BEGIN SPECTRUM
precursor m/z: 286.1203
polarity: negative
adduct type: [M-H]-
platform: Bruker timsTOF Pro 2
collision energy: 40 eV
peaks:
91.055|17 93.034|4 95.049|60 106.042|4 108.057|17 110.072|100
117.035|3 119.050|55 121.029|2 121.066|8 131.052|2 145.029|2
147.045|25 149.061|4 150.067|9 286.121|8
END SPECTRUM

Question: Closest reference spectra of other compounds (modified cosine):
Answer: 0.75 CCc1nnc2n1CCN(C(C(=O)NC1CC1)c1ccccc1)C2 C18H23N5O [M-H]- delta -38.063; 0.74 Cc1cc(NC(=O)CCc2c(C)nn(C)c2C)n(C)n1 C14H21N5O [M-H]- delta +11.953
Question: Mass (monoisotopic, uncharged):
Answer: 287.1270
Question: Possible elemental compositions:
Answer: C15H17N3O3 (+2.0 ppm), C10H17F4N3O2 (+6.6 ppm), C12H21N3O3S (-9.7 ppm); 28 CHNOPSFCl formulas within 10 ppm
Question: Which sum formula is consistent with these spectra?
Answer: C15H17N3O3
Question: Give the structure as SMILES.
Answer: Cc1cc(NC(=O)CCc2ccc3c(c2)OCO3)n(C)n1
